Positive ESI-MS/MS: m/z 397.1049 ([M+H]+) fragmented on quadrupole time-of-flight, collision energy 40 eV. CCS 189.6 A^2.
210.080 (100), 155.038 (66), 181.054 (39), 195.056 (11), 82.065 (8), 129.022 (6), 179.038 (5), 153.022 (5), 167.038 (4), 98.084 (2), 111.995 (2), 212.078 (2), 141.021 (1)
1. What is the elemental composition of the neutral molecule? C18H16ClF3N4O
2. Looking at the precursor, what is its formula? C18H17ClF3N4O+
3. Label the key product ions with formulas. 210.080 C10H13ClN3+; 195.056 C12H7N2O+; 155.038 C7H8ClN2+; 129.022 C5H6ClN2+; 82.065 C5H8N+
4. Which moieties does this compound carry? tertiary amine, benzene ring, pyridine, piperazine, trifluoromethyl, aryl chloride
5. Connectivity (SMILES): FC(F)(F)c1ccc2oc(CN3CCN(c4ncccc4Cl)CC3)nc2c1
